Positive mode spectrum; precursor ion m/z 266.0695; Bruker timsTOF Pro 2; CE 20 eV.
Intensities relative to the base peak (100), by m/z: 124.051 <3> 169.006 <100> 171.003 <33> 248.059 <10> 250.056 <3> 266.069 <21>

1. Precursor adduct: [M+H]+
2. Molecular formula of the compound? C12H12ClN3O2
3. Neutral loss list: H2O (water) to 248.059
4. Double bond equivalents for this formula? 8
5. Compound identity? 5-chloro-2-methoxy-N-(1-methyl-1H-pyrazol-3-yl)benzamide
6. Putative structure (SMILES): COc1ccc(Cl)cc1C(=O)Nc1ccn(C)n1
